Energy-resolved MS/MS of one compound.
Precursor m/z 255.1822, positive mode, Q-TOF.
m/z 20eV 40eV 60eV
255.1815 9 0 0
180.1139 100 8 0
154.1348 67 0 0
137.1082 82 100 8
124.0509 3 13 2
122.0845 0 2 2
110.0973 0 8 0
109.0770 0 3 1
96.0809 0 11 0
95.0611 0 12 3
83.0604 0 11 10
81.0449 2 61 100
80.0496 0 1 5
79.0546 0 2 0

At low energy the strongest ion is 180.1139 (C9H14N3O+), but at high energy 81.0449 (C4H5N2+) outgrows it.
Q: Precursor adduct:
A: [M+H]+
Q: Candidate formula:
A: C12H22N4O2
Q: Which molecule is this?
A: 3-(1-hydroxypropan-2-yl)-1-{[1-(2-methylpropyl)-1H-imidazol-2-yl]methyl}urea
Q: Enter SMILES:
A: CC(C)Cn1ccnc1CNC(=O)NC(C)CO
